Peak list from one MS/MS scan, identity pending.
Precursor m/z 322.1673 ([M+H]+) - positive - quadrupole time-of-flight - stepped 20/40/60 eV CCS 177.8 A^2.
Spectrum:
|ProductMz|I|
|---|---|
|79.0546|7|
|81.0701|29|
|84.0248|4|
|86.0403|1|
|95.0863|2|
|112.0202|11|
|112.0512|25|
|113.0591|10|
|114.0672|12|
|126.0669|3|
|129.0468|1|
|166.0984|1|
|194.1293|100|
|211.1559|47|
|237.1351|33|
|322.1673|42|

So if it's [M+H]+, the molecule itself is 322.1673 - 1.0073 = 321.1600 Da.
Formula: C15H20FN5O2, -0.2 ppm, RDBE 8 (one of 24 candidates at 10 ppm).
How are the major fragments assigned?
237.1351 C11H17N4O2+, loss of C4H4FN
211.1559 C10H19N4O+, loss of C5H2FNO
194.1293 C10H16N3O+, loss of C5H5FN2O
114.0672 C4H8N3O+, loss of C11H13FN2O
112.0202 C5H3FNO+, loss of C10H18N4O
81.0701 C6H9+, loss of C9H12FN5O2
79.0546 C6H7+, loss of C9H14FN5O2
Cleavage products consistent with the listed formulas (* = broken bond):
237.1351 *C(=O)NC1CCCCC1Cc1n[nH]c(=O)n1C
211.1559 *NC1CCCCC1Cc1n[nH]c(=O)n1C
194.1293 *C1CCCCC1Cc1n[nH]c(=O)n1C
114.0672 *Cc1n[nH]c(=O)n1C
Confirmed: n1[nH]c(=O)n(C)c1CC1CCCCC1NC(=O)c1cc(F)c[nH]1 (C15H20FN5O2).
